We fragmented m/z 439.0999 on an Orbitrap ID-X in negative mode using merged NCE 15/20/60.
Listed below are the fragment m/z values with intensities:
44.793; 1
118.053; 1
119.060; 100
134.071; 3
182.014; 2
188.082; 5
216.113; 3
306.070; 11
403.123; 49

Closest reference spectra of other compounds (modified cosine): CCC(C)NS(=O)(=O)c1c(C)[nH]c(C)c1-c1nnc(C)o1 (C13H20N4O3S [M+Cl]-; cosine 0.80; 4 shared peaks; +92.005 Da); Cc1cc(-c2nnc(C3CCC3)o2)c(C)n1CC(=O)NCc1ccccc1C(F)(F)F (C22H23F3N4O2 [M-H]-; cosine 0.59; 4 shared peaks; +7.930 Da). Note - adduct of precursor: [M+Cl]-. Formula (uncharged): C19H21FN4O3S. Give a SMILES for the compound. Cc1[nH]c(-c2nnc(C3CCC3)o2)c(C)c1S(=O)(=O)NCc1ccccc1F. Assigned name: 5-(5-CYCLOBUTYL-1,3,4-OXADIAZOL-2-YL)-N-[(2-FLUOROPHENYL)METHYL]-2,4-DIMETHYL-1H-PYRROLE-3-SULFONAMIDE.
